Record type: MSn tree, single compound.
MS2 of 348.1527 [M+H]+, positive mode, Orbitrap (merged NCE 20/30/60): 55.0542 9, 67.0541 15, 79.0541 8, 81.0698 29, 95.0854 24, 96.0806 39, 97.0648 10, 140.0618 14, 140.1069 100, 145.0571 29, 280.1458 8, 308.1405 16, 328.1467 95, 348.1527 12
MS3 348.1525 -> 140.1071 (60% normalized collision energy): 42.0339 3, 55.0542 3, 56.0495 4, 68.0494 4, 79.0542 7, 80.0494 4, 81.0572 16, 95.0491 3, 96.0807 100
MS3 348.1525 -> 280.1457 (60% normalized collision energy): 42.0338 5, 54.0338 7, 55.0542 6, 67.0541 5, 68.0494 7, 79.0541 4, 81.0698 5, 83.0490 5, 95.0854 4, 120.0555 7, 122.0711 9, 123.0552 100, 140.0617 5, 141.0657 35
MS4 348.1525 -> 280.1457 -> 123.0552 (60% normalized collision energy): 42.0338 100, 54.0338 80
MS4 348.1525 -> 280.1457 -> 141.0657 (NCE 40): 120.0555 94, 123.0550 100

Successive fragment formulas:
C15H21F3N3O3+ -(C7H7F3N2O2)-> C8H14NO+
C15H21F3N3O3+ -(CH2F2O)-> C14H19FN3O2+ -(C8H12FNO)-> C6H7N2O+
Formula: C15H20F3N3O3
Smiles: Cn1cc(CC(=O)N2CCCC(CCC(=O)O)C2)c(C(F)(F)F)n1
